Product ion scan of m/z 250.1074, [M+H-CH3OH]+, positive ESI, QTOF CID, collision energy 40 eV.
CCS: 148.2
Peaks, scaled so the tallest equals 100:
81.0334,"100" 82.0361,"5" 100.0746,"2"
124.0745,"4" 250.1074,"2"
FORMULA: C14H19NO5
SMILES: N1(C(=O)CCc2ccco2)CCCC1(COC)C(=O)O
NAME: 1-[3-(furan-2-yl)propanoyl]-2-(methoxymethyl)pyrrolidine-2-carboxylic acid
